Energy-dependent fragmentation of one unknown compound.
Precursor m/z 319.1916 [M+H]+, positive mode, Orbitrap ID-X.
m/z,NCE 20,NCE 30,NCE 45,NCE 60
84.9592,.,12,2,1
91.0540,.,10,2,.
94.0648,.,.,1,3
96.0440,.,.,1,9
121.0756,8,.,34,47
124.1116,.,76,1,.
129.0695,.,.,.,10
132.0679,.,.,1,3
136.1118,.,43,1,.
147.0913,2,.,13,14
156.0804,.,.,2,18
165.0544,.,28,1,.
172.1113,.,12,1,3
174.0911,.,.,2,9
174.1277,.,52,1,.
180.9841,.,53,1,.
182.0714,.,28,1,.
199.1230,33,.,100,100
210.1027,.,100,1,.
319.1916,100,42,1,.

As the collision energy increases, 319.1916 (C20H23N4+) gives way to 199.1230 (C13H15N2+) as the dominant ion.
What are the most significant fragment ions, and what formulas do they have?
210.1027 C13H12N3+; 199.1230 C13H15N2+; 156.0804 C11H10N+; 147.0913 C9H11N2+; 121.0756 C7H9N2+
MolecularFormula:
C20H22N4
Best-matching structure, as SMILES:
N1(c2ccccn2)CCN(c2nc3cc(C)ccc3cc2C)CC1
What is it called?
3,7-dimethyl-2-[4-(2-pyridinyl)-1-piperazinyl]quinoline
